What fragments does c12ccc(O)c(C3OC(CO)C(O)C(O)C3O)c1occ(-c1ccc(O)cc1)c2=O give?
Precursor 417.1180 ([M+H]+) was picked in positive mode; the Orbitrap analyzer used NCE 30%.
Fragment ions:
119.0854	15
267.0659	36	C16H11O4+
297.0769	100	C17H13O5+
321.0770	23	C19H13O5+
351.0876	16	C20H15O6+
363.0874	12	C21H15O6+
381.0984	19	C21H17O7+
